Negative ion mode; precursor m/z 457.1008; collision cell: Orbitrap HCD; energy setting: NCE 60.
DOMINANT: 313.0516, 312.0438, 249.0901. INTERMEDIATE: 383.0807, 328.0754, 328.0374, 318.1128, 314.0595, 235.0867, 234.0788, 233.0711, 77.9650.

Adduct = [M-H]-
Formula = C21H22N4O4S2
Fragments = 383.0807 C18H15N4O4S-, 328.0754 C16H14N3O3S-, 314.0595 C15H12N3O3S-, 312.0438 C15H10N3O3S-, 77.9650 NO2S-
Class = Quinoline carboxamides
Smiles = COc1cccc2c(Nc3ccc(S(N)(=O)=O)cc3)cc(C(=O)N3CCSCC3)nc12
Name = 4-{[8-METHOXY-2-(THIOMORPHOLINE-4-CARBONYL)QUINOLIN-4-YL]AMINO}BENZENE-1-SULFONAMIDE
